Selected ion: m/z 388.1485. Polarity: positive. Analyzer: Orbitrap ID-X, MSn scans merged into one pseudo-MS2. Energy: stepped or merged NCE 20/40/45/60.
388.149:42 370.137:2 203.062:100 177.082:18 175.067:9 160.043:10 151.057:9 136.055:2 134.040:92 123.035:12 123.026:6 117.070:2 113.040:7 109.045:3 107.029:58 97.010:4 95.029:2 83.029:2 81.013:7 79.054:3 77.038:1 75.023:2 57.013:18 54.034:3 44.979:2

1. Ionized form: [M+H]+
2. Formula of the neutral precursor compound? C20H22FN3O2S
3. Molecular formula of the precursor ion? C20H23FN3O2S+
4. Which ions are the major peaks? 203.062 C11H8FN2O+, 177.082 C10H10FN2+, 175.067 C10H8FN2+, 151.057 C9H11S+, 123.026 C7H7S+, 97.010 C5H5S+
5. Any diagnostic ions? 109.045 = fluorobenzyl
6. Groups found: amide; alcohol; benzene ring; thiophene; pyrazole; aryl fluoride
7. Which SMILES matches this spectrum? Cn1nc(-c2ccc(F)cc2)cc1C(=O)NCCC(CCO)c1cccs1
